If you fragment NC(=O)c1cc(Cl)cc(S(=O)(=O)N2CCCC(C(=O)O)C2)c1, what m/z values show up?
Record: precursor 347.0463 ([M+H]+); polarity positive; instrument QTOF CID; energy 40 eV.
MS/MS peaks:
<p m="83.074" h="7"/> (C5H9N+)
<p m="99.000" h="13"/>
<p m="126.011" h="25"/> (C6H5ClN+)
<p m="126.995" h="6"/>
<p m="136.979" h="10"/> (C7H2ClO+)
<p m="154.006" h="100"/> (C7H5ClNO+)
<p m="200.941" h="11"/> (C7H2ClO3S+)
<p m="217.968" h="21"/> (C7H5ClNO3S+)
<p m="246.994" h="12"/> (C8H8ClN2O3S+)
<p m="301.042" h="22"/> (C12H14ClN2O3S+)
